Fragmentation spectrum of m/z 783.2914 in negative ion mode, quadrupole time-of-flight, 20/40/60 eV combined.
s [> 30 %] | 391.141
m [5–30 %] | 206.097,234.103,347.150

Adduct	[2M-H]-
Formula	C21H20N4O4
Smiles	Cc1c(C(=O)N2CCOCC2C(=O)O)nnn1-c1ccc(-c2ccccc2)cc1
